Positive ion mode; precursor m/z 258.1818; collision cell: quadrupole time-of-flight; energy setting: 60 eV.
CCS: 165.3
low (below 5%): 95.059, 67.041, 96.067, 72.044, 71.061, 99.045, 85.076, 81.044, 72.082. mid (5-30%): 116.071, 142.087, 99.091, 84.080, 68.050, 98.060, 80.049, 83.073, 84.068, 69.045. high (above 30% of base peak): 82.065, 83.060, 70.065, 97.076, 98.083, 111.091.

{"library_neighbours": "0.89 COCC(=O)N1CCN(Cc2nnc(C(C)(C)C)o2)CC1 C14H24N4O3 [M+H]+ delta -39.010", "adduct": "[M+H]+", "neutral_mass": "257.1739", "formula": "C12H23N3O3", "fragments": "142.087 C7H12NO2+; 116.071 C5H10NO2+; 111.091 C6H11N2+; 98.083 C5H10N2+; 97.076 C5H9N2+; 83.060 C4H7N2+; 82.065 C5H8N+; 70.065 C4H8N+", "groups": "amide; methoxy; tertiary amine; piperazine", "smiles": "COCC(=O)N1CCN(CC(=O)NC(C)C)CC1"}
